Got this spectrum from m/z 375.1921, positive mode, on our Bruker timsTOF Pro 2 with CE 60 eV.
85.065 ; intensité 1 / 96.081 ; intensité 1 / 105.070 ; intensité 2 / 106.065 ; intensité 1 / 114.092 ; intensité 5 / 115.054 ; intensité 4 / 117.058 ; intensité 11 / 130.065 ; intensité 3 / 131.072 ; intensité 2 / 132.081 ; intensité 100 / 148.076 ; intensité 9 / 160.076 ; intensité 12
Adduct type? [M+H]+
Theoretical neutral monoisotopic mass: 374.1842
What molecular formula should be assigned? C20H26N2O5
Exercise: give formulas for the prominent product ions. 160.076 C10H10NO+, 148.076 C9H10NO+, 132.081 C9H10N+, 130.065 C9H8N+, 117.058 C8H7N+, 115.054 C9H7+, 114.092 C6H12NO+
Structure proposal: O=C(O)CCN(CC1CCCO1)C(=O)CCN1C(=O)CCc2ccccc21
